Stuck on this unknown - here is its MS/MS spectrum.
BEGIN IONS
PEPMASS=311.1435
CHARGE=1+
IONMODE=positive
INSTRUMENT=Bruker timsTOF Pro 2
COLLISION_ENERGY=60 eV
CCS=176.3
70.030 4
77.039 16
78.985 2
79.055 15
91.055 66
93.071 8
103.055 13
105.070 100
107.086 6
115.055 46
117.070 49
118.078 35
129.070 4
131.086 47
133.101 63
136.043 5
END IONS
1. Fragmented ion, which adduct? [M+H]+
2. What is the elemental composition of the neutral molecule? C15H22N2O3S
3. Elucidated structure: Cc1ccc(C)c(C(C)NC(=O)N2CCS(=O)(=O)CC2)c1
